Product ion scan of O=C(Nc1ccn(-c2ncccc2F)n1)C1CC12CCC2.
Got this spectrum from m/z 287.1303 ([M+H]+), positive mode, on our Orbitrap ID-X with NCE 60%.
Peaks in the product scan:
# over 30%
53.0382 [C4H5+] / 79.0538 [C6H7+] / 81.0694 [C6H9+] / 114.0346 / 131.0600 / 137.0507 / 149.0507 / 179.0728 [C8H8FN4+]
# 5 to 30%
44.0494 [C2H6N+] / 80.0490 [C5H6N+] / 81.0330 [C5H5O+] / 111.0475 / 112.0427 / 122.0396 / 124.0553 / 125.0506 / 134.0398 / 152.0616 / 162.0461 [C8H5FN3+] / 241.0890
